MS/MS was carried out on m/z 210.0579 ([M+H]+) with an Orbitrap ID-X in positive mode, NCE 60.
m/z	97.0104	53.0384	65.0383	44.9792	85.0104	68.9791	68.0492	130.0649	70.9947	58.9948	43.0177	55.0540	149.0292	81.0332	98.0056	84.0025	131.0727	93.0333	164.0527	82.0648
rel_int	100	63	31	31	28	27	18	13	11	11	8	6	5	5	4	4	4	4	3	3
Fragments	164.0527 C9H10NS+; 149.0292 C8H7NS+; 98.0056 C4H4NS+
Formula	C10H11NO2S
Smiles	O=C(O)c1sc(C2CC2)nc1C1CC1
